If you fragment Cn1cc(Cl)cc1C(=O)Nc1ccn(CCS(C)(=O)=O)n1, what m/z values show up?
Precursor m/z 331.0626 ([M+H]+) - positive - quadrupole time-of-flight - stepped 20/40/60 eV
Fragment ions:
80.0498	75	C5H6N+
81.0009	48	CH5O2S+
81.0575	217	C5H7N+
107.0164	184	C3H7O2S+
109.0274	86
110.0353	118	C4H4N3O+
114.0109	74	C5H5ClN+
116.0266	999	C5H7ClN+
136.0512	41	C6H6N3O+
140.0140	47
142.0062	546	C6H5ClNO+
206.0359	85
216.0444	222	C7H10N3O3S+
233.0593	40	C11H10ClN4+
313.0528	252	C12H14ClN4O2S+
331.0629	879	C12H16ClN4O3S+
Ion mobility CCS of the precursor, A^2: 176.3
